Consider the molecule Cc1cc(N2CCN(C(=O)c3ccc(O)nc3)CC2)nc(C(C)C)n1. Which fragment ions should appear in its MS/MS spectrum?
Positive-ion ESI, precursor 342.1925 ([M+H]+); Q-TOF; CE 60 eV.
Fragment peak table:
- dominant (30-100%): 122.0241
- intermediate (5-30%): 94.0289, 109.0761, 121.0761, 135.0921, 136.0878, 136.0996, 137.1012, 152.1178, 162.1029, 163.1096, 164.1186, 178.1346, 191.0823
- minor (0-5%): 66.0341, 150.1033, 150.1150, 151.1224, 205.1450, 221.1759
Ion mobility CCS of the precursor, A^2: 188.0
